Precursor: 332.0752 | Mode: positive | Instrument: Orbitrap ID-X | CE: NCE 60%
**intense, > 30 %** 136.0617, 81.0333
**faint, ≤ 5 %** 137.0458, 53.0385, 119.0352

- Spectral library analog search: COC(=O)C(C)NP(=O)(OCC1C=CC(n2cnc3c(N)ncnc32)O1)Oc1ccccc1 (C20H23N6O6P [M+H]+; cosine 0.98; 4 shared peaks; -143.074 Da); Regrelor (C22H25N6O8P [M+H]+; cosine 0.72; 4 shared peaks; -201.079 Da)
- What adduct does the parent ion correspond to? [M+H]+
- Top-ranked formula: C10H14N5O6P
- What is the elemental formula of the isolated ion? C10H15N5O6P+
- What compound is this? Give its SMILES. OP(=O)(O)OCC1OC(n2cnc3c(N)ncnc32)CC1O
- Which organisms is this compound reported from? Homo sapiens, Escherichia coli
